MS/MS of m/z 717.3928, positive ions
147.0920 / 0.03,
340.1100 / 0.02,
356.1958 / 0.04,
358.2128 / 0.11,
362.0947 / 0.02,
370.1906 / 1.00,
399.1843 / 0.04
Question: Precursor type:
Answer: [2M+Na]+
Question: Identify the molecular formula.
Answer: C19H26FN3O2
Question: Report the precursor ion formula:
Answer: C38H52F2N6NaO4+
Question: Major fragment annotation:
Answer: 370.1906 C19H26FN3NaO2+
Question: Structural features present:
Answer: amide, urea, benzene ring, aryl fluoride
Question: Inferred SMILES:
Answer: CC(=O)N1CCCN(C(=O)NC(c2ccc(F)cc2)C2CCC2)CC1
Question: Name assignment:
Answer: 4-acetyl-N-[cyclobutyl(4-fluorophenyl)methyl]-1,4-diazepane-1-carboxamide
Question: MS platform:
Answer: Bruker timsTOF Pro 2
Question: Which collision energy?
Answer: 40 eV
Question: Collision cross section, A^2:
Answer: 259.6
